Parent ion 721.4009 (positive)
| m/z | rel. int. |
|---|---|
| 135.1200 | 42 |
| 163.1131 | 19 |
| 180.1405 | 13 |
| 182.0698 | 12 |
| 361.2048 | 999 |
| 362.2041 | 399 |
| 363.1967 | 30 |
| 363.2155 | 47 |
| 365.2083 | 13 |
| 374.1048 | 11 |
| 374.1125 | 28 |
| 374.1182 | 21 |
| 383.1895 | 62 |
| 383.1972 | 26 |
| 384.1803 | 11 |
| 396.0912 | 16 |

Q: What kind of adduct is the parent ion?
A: [2M+H]+
Q: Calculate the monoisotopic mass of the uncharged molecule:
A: 360.1950
Q: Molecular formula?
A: C22H24N4O
Q: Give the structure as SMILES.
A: N#Cc1cccc(-c2c[nH]c(CNC(=O)C34CC5CC(CC(C5)C3)C4)n2)c1
Q: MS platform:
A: Bruker timsTOF Pro 2
Q: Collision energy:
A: 40 eV
Q: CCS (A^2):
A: 271.4
